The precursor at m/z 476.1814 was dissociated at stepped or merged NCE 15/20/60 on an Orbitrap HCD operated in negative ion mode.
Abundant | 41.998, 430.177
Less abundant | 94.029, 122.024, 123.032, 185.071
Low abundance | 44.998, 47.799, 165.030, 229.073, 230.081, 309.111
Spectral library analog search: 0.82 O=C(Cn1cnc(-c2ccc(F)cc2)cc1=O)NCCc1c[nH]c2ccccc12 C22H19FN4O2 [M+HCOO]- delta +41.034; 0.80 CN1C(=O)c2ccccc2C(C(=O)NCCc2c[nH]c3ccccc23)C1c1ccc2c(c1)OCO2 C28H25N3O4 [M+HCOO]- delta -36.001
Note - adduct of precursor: [M+HCOO]-
So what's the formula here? C25H25N3O4
Report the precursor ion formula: C26H26N3O6-
Resolved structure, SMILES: COc1cccc(COc2cn(C)c(C(=O)NCCc3c[nH]c4ccccc34)cc2=O)c1
